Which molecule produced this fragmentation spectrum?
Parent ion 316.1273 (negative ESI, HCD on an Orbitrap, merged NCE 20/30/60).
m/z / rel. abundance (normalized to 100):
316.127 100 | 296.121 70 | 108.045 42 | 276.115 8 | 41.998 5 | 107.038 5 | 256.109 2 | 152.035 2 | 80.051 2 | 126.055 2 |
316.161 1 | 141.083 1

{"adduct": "[M-H]-", "precursor_ion": "C14H17F3N3O2-", "fragments": "296.121 C14H16F2N3O2-, 276.115 C14H15FN3O2-, 108.045 C6H6NO-, 107.038 C6H5NO-, 41.998 CNO-", "diagnostic_ions": "41.998 = cyanate", "formula": "C14H18F3N3O2", "groups": "amide, tertiary amine, pyridine, piperidine, trifluoromethyl", "smiles": "Cn1cc(C(=O)NC2CCN(CC(F)(F)F)CC2)ccc1=O"}
